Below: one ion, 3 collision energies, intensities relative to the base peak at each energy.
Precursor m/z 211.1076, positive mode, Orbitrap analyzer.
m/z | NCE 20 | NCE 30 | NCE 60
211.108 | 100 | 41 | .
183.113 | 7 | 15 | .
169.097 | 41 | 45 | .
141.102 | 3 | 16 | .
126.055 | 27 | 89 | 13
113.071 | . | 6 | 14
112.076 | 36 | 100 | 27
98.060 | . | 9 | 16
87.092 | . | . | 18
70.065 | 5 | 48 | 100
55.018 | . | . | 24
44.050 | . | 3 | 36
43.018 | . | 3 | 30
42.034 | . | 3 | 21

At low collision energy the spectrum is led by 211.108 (C10H15N2O3+); at high energy, 70.065 (C4H8N+) takes over.
In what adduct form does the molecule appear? [M+H-H2O]+
Give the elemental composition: C10H16N2O4
Elucidated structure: CC(=O)N1CCN(C(=O)CCC(=O)O)CC1
